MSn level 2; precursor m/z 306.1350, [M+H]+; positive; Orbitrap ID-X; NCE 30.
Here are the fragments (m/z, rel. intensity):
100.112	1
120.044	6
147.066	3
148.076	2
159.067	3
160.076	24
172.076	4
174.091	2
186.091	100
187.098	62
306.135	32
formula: C17H15N5O
smiles: N#Cc1nccnc1N1CCCC(c2nc3ccccc3o2)C1
name: 3-[3-(1,3-Benzoxazol-2-yl)piperidin-1-yl]pyrazine-2-carbonitrile
